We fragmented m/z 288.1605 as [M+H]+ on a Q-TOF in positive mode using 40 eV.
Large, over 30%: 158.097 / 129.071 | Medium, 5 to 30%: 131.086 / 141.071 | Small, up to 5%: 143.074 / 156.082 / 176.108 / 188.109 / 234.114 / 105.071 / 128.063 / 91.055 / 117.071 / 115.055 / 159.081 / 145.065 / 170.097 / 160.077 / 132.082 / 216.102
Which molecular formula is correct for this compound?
C17H21NO3
SMILES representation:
O=C(COCC1CC1)N1CCC2(C1)OCc1ccccc12
